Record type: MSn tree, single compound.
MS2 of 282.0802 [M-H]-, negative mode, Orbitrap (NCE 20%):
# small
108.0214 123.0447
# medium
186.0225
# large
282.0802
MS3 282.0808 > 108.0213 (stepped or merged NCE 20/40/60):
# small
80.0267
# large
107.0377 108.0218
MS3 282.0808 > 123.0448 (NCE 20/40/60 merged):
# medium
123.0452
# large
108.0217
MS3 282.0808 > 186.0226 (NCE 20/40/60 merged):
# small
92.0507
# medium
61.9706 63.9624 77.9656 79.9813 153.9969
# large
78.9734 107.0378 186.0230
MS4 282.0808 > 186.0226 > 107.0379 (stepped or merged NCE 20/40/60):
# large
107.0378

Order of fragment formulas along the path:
C13H16NO4S- -(C6H8O)-> C7H8NO3S-
- Provide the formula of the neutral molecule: C13H17NO4S
- Output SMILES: C1C(C(=O)NS(=O)(=O)c2ccccc2OC)C1(C)C
